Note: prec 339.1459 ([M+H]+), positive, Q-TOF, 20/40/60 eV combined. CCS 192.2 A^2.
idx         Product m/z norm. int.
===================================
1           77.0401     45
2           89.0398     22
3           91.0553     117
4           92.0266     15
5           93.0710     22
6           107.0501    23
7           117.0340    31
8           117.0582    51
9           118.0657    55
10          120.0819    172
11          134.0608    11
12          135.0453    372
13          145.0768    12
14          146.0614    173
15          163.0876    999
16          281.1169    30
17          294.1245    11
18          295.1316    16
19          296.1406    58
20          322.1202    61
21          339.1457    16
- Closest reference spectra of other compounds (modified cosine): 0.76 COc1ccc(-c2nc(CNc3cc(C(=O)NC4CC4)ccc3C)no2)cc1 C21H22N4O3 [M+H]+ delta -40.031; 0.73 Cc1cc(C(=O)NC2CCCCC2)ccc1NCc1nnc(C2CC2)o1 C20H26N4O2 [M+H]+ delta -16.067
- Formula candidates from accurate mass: C18H18N4O3 (+2.2 ppm), C16H20F2N4S (+2.8 ppm), C13H18F4N4O2 (+6.0 ppm), C17H22O7 (+6.1 ppm); 53 CHNOPSFCl formulas within 10 ppm
- Give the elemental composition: C18H18N4O3
- What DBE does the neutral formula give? 12
- Elucidated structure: COc1ccc(-c2nc(CNc3ccc(C(N)=O)c(C)c3)no2)cc1
